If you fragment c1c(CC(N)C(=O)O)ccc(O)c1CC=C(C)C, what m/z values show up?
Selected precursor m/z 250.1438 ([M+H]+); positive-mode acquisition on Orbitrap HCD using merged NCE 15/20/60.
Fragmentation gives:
strong (>30%): 191.1069 194.0813 204.1385 233.1175
medium (5-30%): 69.0697 79.0539 135.0439 250.1439
